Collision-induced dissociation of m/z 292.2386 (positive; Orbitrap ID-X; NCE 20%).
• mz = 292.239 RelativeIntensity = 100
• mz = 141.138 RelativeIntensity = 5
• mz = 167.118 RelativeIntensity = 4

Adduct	[M+H]+
Formula	C17H29N3O
Smiles	C(=O)(NCC12CCC(CC1)C2)N1CCC(N2CCCC2)C1
